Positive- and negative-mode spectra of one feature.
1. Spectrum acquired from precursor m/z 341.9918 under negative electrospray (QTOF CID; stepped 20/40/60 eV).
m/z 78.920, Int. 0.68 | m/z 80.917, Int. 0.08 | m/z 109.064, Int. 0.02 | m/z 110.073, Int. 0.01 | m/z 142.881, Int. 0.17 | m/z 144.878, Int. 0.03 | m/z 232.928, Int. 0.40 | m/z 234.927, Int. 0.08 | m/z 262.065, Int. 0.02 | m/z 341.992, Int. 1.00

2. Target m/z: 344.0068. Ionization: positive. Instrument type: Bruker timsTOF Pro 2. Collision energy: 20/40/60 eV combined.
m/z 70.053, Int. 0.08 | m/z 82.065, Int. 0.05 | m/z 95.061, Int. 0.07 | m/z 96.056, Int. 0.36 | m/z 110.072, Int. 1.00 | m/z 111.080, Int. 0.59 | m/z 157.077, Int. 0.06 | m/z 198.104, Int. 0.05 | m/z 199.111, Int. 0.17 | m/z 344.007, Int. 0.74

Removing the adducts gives 342.9991 from 341.9918 as [M-H]-, 342.9995 from 344.0068 as [M+H]+.
Formula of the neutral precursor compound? C12H14BrN3O2S. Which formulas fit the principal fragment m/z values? from the [M+H]+ precursor, 110.072 C5H8N3+, 96.056 C4H6N3+, 95.061 C5H7N2+. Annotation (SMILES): Cc1ccc(Br)c(S(=O)(=O)Nc2[nH]nc(C)c2C)c1.
